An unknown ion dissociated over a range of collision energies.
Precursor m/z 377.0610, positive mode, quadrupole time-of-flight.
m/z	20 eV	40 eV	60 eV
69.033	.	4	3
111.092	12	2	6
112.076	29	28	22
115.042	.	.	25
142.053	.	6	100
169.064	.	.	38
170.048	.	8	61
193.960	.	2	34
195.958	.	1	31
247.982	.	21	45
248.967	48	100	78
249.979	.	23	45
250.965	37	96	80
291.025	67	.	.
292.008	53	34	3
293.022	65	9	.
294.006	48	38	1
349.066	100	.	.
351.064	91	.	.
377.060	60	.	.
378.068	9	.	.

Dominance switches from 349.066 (C15H18BrN4O+) to 142.053 (C9H6N2+) across the collision energy range.
ADDUCT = [M+H]+
FORMULA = C16H17BrN4O2
SMILES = CC1(C)C(=O)NCCN1C(=O)c1cn(-c2ccc(Br)cc2)cn1
NAME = 4-[1-(4-bromophenyl)-1H-imidazole-4-carbonyl]-3,3-dimethylpiperazin-2-one
